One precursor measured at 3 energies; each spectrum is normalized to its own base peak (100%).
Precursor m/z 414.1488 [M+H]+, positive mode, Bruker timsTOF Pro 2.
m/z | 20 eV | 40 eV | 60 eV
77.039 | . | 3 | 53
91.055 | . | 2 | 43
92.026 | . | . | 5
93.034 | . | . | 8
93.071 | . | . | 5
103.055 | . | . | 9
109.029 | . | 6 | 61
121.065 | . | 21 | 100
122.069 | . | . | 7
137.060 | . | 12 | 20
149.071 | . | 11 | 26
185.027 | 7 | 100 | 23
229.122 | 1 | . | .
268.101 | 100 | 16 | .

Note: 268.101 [C13H18NO3S+] is the top peak at low CE, replaced by 121.065 [C8H9O+] once the energy is high.
Annotate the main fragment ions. 268.101 C13H18NO3S+; 185.027 C8H9O3S+; 121.065 C8H9O+; 91.055 C7H7+; 77.039 C6H5+
So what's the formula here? C21H23N3O4S
Best-matching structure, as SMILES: c1ccccc1-c1noc(C2CCCCN2S(=O)(=O)c2ccc(OCC)cc2)n1
